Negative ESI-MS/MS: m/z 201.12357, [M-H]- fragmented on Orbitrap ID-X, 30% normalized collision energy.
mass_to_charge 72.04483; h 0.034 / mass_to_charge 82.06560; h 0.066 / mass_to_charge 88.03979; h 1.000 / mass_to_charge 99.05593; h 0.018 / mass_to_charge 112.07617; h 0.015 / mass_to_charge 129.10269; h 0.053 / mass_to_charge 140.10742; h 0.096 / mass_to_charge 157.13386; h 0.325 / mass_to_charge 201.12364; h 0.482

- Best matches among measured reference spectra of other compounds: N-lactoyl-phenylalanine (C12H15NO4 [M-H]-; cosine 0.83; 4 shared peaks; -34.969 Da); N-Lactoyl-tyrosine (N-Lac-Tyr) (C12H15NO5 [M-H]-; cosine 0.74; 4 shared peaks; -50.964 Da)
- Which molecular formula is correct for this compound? C9H18N2O3
- Molecule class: Organic acids and derivatives > Carboxylic acids and derivatives
- Elucidated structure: CC(C)CC(N)C(=O)NC(C)C(=O)O
- What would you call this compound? L-Leucyl-L-alanine
